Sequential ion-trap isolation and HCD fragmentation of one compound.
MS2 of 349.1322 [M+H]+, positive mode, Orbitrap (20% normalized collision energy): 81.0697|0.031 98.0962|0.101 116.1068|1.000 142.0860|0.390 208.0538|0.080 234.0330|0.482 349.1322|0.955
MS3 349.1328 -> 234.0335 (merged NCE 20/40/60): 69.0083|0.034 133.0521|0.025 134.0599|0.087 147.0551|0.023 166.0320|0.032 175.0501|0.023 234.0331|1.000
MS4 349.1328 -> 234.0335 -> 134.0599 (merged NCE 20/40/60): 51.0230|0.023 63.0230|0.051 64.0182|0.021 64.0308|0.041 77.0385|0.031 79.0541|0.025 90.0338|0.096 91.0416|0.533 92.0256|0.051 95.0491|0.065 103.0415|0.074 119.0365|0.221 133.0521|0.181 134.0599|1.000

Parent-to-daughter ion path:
C16H21N4O3S+ -(C6H13NO)-> C10H8N3O2S+
1. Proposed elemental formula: C16H20N4O3S
2. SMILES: COc1ccc(-c2nnc(NC(=O)N3CC(O)C(C)(C)C3)s2)cc1
